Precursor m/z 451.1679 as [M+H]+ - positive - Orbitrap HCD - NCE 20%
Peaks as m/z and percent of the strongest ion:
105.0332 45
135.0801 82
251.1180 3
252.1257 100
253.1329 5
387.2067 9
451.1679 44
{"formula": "C25H26N2O4S", "smiles": "COc1ccc(CCS(=O)(=O)Nc2ccc3c(c2)N(C(=O)c2ccccc2)CCC3)cc1"}
